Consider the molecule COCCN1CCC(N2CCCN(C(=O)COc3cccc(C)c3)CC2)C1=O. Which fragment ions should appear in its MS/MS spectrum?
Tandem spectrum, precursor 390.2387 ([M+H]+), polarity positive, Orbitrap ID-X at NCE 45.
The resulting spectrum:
58.065 17 C3H8N+
88.076 79 C4H10NO+
99.068 21 C5H9NO+
121.065 22 C8H9O+
206.118 50 C12H16NO2+
218.118 28 C13H16NO2+
242.186 13 C12H24N3O2+
275.176 100 C16H23N2O2+
